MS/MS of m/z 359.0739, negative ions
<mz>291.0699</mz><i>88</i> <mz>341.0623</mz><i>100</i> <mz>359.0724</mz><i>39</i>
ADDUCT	[M-H]-
NEUTRAL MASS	360.0815
FORMULA	C14H19BCl2N2O4
CLASS	Benzene and substituted derivatives / Benzoic acids and derivatives
SMILES	CC(C)CC(NC(=O)CNC(=O)c1cc(Cl)ccc1Cl)B(O)O
NAME	Ixazomib
INSTRUMENT	Orbitrap ID-X
COLLISION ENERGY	NCE 15
